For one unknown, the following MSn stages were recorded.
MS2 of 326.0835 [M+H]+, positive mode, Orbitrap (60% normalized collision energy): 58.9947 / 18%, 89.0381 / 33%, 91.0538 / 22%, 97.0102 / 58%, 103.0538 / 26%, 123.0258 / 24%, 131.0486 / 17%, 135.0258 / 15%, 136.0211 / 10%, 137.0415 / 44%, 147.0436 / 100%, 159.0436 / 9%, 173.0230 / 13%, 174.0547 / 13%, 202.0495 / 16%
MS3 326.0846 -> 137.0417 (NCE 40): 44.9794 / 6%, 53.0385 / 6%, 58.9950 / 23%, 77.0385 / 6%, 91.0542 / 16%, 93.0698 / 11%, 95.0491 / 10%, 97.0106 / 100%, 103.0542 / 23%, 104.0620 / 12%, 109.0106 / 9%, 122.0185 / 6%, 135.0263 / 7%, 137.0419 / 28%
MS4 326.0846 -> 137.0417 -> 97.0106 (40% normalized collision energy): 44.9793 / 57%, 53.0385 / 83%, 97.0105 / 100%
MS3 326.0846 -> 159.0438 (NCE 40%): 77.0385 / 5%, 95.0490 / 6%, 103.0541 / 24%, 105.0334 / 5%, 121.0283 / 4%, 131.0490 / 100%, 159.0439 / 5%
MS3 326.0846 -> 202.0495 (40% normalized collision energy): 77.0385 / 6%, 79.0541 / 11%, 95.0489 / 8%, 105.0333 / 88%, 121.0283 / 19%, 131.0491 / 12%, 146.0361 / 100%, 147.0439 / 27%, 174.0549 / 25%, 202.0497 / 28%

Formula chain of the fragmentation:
C18H16NO3S+ -(C10H7NO3)-> C8H9S+ -(C3H4)-> C5H5S+
C18H16NO3S+ -(C7H8S)-> C11H8NO3+
{"formula": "C18H15NO3S", "smiles": "O=C(c1cc(=O)c2ccccc2o1)N1CCC(c2cccs2)C1"}
